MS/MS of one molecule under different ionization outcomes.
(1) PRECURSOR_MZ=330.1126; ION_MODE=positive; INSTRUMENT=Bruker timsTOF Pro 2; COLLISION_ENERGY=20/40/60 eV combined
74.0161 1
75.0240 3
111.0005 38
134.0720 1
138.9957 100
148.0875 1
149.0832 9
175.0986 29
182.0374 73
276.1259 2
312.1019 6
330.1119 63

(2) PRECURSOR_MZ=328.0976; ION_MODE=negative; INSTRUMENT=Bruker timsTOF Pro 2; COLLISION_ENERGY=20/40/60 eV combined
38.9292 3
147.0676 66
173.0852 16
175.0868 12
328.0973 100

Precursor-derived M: 329.1053 from 330.1126 as [M+H]+; 329.1049 from 328.0976 as [M-H]-.
State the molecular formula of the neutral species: C16H16ClN5O
Propose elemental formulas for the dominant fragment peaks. from the [M+H]+ precursor, 312.1019 C16H15ClN5+; 182.0374 C9H9ClNO+; 175.0986 C9H11N4+; 138.9957 C7H4ClO+; 111.0005 C6H4Cl+
Best-matching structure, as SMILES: Cc1nnc(NCCNC(=O)c2ccccc2Cl)c(C#N)c1C
Name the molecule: 2-chloro-N-{2-[(4-cyano-5,6-dimethylpyridazin-3-yl)amino]ethyl}benzamide
